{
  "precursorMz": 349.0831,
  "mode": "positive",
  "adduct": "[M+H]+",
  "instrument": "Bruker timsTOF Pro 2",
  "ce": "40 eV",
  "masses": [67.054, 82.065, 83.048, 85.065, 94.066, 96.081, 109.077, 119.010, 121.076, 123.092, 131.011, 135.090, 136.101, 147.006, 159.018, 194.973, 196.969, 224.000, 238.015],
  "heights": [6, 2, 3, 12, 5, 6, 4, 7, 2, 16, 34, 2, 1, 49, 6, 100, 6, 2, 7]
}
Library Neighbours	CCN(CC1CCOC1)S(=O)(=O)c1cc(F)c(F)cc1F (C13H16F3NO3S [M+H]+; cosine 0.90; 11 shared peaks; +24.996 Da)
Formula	C14H15F3N2O3S
Fragments	238.015 C8H7F3NO2S+; 194.973 C6H2F3O2S+; 131.011 C6H2F3+; 96.081 C6H10N+; 94.066 C6H8N+; 85.065 C5H9O+; 67.054 C5H7+
Smiles	N#CCCN(CC1CCOC1)S(=O)(=O)c1cc(F)c(F)cc1F
